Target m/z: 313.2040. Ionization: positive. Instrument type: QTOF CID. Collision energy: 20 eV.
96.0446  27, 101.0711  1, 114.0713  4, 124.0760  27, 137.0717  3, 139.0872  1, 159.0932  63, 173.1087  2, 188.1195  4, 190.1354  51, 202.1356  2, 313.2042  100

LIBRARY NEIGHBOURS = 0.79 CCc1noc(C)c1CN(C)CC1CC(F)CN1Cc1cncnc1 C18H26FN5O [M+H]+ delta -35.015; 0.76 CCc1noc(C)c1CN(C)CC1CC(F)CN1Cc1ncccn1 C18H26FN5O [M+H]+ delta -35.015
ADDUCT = [M+H]+
NEUTRAL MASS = 312.1962
CANDIDATE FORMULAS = C15H25FN4O2 (+1.8 ppm), C13H30FN2O3P (-3.5 ppm), C10H28N6O3S (+7.6 ppm); 18 CHNOPSFCl formulas within 10 ppm
FORMULA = C15H25FN4O2
PRECURSOR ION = C15H26FN4O2+
FRAGMENTS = 190.1354 C8H17FN3O+, 188.1195 C8H15FN3O+, 159.0932 C7H12FN2O+, 124.0760 C7H10NO+, 96.0446 C5H6NO+
SMILES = CCc1noc(C)c1CN(C)CC1CC(F)CN1CC(N)=O
